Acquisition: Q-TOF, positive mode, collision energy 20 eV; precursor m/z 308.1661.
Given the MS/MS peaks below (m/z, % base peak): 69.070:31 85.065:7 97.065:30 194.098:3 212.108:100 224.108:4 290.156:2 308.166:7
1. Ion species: [M+H]+
2. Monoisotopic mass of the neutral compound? 307.1584
3. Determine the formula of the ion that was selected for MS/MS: C17H23FNO3+
4. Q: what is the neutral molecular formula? C17H22FNO3
5. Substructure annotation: amide; benzene ring; aryl fluoride
6. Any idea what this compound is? N-{5-fluoro-2-[(oxolan-2-yl)methoxy]phenyl}cyclopentanecarboxamide
7. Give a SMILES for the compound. O=C(Nc1cc(F)ccc1OCC1CCCO1)C1CCCC1
